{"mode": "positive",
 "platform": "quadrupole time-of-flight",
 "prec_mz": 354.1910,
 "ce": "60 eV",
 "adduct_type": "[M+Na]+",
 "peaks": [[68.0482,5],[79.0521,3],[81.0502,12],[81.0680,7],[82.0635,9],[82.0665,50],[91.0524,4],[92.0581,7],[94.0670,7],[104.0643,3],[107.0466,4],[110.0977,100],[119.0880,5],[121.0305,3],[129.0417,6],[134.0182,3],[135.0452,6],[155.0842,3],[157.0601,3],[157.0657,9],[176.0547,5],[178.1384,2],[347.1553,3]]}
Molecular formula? C17H25N5O2
Which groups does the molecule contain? tertiary amine, piperidine, pyrazole
What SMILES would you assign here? c1cnn(CC2CCCCN2Cc2noc(C3CCOCC3)n2)c1
Compound: 1-{[5-(oxan-4-yl)-1,2,4-oxadiazol-3-yl]methyl}-2-[(1H-pyrazol-1-yl)methyl]piperidine
